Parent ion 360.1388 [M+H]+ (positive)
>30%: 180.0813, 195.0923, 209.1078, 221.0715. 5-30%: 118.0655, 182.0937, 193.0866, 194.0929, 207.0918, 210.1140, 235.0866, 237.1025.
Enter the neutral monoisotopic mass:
359.1304
Formula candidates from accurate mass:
C18H21N3O3S (+3.2 ppm), C16H23F2N3S2 (+3.8 ppm), C12H22N7O2PS (+6.1 ppm), C11H22FN3O9 (-6.9 ppm); 77 CHNOPSFCl formulas within 10 ppm
Molecular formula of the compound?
C18H21N3O3S
What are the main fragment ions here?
237.1025 C15H13N2O+; 235.0866 C15H11N2O+; 221.0715 C14H9N2O+; 209.1078 C14H13N2+; 207.0918 C14H11N2+; 195.0923 C13H11N2+; 180.0813 C13H10N+; 118.0655 C8H8N+
Hydrogen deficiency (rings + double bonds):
10
Output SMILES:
c1cccc2c1CCN2c1ccc(NC(=O)CN(C)S(C)(=O)=O)cc1
Instrument:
Bruker timsTOF Pro 2
Collision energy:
60 eV
Collision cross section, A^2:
191.4
